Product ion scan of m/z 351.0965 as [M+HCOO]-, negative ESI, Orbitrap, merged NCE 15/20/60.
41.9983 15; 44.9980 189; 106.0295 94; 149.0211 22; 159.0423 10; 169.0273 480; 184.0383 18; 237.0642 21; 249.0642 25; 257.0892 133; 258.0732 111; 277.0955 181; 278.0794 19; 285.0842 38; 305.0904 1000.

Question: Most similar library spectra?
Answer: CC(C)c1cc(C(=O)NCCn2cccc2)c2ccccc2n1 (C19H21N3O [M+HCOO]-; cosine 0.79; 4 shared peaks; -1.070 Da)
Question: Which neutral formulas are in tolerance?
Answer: C11H19FN4OS2 (-0.4 ppm), C16H13F3N2O (+1.0 ppm), C10H15FN4O6 (+2.4 ppm), C15H18ClF3O (-5.0 ppm); 28 CHNOPSFCl formulas within 5 ppm
Question: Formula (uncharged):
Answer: C16H13F3N2O
Question: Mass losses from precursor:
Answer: CH2O2 (formic acid from the adduct) to 305.0904
Question: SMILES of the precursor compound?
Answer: N#CC1(CC(=O)NCC#Cc2ccc(C(F)(F)F)cc2)CC1
